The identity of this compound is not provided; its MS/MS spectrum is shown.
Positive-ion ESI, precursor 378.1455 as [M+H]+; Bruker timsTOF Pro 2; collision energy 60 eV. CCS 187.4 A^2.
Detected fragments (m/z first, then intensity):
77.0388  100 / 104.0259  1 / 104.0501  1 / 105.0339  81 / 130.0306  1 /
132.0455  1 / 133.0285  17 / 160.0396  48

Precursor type [M+H]+; M(neutral) = 378.1455 - 1.0073 = 377.1382 Da.
There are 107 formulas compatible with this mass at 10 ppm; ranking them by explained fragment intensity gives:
C14H19N9O2S 0.0 ppm, 100%
C18H20FN3O5 -1.3 ppm, 100%
C21H19N3O4 +1.8 ppm, 100%
C19H24NO5P -2.6 ppm, 100%
Coverage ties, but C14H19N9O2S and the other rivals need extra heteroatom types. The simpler C21H19N3O4 is right (+1.8 ppm; RDBE 14).
Breaking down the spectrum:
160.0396 C9H6NO2+, loss of C12H14N2O2
133.0285 C8H5O2+, loss of C13H15N3O2
105.0339 C7H5O+, loss of C14H15N3O3; benzoyl
77.0388 C6H5+, loss of C15H15N3O4; phenyl
It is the C21H19N3O4 compound drawn as O=C(CN1C(=O)c2ccccc2C1=O)N1CCN(C(=O)c2ccccc2)CC1.
